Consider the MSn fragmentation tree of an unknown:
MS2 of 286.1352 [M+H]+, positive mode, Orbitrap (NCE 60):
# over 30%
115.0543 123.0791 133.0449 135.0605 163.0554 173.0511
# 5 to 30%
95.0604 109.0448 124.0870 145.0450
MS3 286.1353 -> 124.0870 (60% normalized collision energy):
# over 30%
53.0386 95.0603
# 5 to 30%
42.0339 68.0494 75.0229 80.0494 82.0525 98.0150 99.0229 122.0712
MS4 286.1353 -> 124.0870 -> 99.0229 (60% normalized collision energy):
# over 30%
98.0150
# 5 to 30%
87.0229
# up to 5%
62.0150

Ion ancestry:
C16H17FN3O+ -(C10H7FO)-> C6H10N3+
Best-fit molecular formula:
C16H16FN3O
SMILES:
Cc1cc(CNC(=O)C2CC2c2ccc(F)cc2)ncn1
